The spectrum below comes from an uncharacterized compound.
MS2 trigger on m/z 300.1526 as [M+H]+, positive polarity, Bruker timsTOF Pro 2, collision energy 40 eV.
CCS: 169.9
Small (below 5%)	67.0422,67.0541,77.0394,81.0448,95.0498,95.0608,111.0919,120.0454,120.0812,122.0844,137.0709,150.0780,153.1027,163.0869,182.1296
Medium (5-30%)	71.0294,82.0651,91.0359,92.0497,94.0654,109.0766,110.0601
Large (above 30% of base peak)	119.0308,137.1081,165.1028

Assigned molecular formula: C14H19F2N3O2
Which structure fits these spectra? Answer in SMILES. CCc1n[nH]c(=O)c(CNC(=O)C2CC2C(F)F)c1CC
